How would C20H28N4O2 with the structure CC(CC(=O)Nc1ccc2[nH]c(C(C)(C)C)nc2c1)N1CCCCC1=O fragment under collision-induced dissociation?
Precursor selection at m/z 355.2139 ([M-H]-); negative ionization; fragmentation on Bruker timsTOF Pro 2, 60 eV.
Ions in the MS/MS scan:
{355.2124 | 2 C20H27N4O2- / 339.1833 | 37 C19H23N4O2- / 256.1451 | 20 C15H18N3O- / 240.1144 | 60 C14H14N3O- / 224.0840 | 3 C13H10N3O- / 214.0990 | 15 C12H12N3O- / 198.1029 | 6 C12H12N3- / 198.0674 | 12 C11H8N3O- / 188.1191 | 50 C11H14N3- / 187.1115 | 100 / 172.0880 | 85 C10H10N3- / 171.0800 | 21 / 131.0511 | 4 / 131.0471 | 5 C7H5N3- / 98.0604 | 13 C5H8NO-}
Ion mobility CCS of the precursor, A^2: 188.7
